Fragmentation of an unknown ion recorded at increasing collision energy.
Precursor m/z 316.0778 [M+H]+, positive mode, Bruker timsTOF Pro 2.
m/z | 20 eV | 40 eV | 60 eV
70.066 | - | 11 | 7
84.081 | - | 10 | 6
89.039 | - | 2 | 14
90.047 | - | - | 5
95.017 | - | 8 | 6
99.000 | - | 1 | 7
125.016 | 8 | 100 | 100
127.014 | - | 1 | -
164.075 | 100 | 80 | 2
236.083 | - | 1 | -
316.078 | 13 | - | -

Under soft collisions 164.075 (C6H14NO2S+) leads; under hard collisions 125.016 (C7H6Cl+) leads.
Question: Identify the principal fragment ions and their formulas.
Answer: 164.075 C6H14NO2S+; 125.016 C7H6Cl+; 89.039 C7H5+; 84.081 C5H10N+; 70.066 C4H8N+
Question: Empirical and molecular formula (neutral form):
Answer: C14H18ClNO3S
Question: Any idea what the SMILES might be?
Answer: CS(=O)(=O)CC1CCCN1C(=O)Cc1ccc(Cl)cc1
